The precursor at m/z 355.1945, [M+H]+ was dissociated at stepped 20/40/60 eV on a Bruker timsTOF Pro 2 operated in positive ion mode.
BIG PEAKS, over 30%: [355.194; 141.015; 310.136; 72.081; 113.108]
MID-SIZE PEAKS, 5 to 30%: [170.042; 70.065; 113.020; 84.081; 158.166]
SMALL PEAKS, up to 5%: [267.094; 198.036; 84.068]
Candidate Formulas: C17H24F2N4O2 (+1.4 ppm), C20H26N4S (-1.7 ppm), C16H29ClF2N2O2 (-3.8 ppm), C17H29F3O2S (+9.0 ppm); 46 CHNOPSFCl formulas within 10 ppm
Formula: C17H24F2N4O2
Precursor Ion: C17H25F2N4O2+
Fragments: 310.136 C15H18F2N3O2+, 170.042 C8H6F2NO+, 141.015 C7H3F2O+, 113.108 C6H13N2+, 113.020 C6H3F2+, 84.081 C5H10N+, 72.081 C4H10N+, 70.065 C4H8N+
Rdbe: 7
Groups: amide; tertiary amine; benzene ring; piperazine; aryl fluoride
Smiles: CN(C)CCN1CCN(C(=O)CNC(=O)c2ccc(F)cc2F)CC1
